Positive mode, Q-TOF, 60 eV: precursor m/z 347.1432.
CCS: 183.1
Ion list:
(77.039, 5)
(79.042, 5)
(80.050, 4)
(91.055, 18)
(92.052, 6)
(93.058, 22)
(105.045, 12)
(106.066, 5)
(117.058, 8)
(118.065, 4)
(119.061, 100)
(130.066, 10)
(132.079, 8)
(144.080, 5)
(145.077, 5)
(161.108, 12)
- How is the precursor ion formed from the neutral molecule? [M+H]+
- exact_mass_neutral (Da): 346.1351
- Formula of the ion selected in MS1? C18H23N2O3S+
- Major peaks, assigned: 161.108 C10H13N2+, 132.079 C9H10N+, 130.066 C9H8N+, 119.061 C7H7N2+, 117.058 C8H7N+, 105.045 C6H5N2+, 93.058 C6H7N+, 91.055 C7H7+
- The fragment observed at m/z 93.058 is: C6H7N+
- Neutral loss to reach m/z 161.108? C8H10O3S
- Anything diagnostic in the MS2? 77.039 = phenyl
- What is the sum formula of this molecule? C18H22N2O3S
- Unsaturation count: 9
- Substructure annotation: methoxy, sulfonamide, benzene ring, pyridine, pyrrolidine
- SMILES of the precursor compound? CC1CC(c2cccnc2)N(S(=O)(=O)c2cc(C)ccc2OC)C1
